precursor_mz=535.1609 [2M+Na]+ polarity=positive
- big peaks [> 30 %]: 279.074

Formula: C14H12N2O3
Fragments: 279.074 C14H12N2NaO3+
Rdbe: 10
Instrument: Bruker timsTOF Pro 2
Collision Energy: 20/40/60 eV combined
Ccs: 225.2
